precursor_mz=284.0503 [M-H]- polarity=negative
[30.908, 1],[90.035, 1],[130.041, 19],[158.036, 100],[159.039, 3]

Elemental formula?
C14H11N3O2S
Ring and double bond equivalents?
11
Putative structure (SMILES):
CC(=O)Nc1ccc(-c2noc(-c3ccsc3)n2)cc1
Which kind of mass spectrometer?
Bruker timsTOF Pro 2
Which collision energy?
60 eV
Collision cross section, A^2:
170.8
